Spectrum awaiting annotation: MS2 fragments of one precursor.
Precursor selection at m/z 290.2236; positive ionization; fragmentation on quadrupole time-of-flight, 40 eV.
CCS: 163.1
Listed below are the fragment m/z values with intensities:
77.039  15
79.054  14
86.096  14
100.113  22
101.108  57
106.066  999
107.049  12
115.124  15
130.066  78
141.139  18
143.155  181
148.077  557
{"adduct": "[M+H]+", "neutral_mass": "289.2154", "formula": "C17H27N3O", "smiles": "CC(C)N1CCCN(Cc2ccccc2NC(C)=O)CC1"}
